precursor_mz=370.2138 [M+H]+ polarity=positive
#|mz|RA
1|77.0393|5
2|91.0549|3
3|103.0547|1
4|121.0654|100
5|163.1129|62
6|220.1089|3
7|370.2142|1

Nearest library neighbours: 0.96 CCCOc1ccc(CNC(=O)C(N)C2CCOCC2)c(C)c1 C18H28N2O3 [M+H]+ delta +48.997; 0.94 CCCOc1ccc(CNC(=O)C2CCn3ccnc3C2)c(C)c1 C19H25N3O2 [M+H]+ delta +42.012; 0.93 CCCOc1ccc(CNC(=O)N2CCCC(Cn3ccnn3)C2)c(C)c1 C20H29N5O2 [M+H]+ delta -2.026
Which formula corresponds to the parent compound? C21H27N3O3
Peak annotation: 220.1089 C11H14N3O2+; 163.1129 C11H15O+; 121.0654 C8H9O+; 91.0549 C7H7+; 77.0393 C6H5+
Which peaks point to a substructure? 91.0549 = benzyl/tropylium, 77.0393 = phenyl
Detected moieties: amide; benzene ring; pyridine; morpholine
Give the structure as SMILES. CCCOc1ccc(CNC(=O)c2cc(N3CCOCC3)ccn2)c(C)c1
Instrument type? Bruker timsTOF Pro 2
CE: 20/40/60 eV combined
CCS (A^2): 204.0
